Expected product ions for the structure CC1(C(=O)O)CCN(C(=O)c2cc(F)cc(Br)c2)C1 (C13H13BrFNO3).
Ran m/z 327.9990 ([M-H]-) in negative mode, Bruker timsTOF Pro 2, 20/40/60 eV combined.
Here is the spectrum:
327.999 → 1000 (C13H12BrFNO3-); 78.919 → 947 (Br-)
284.010 → 880 (C12H12BrFNO-); 172.940 → 192 (C6H3BrF-)
215.949 → 38; 228.953 → 21
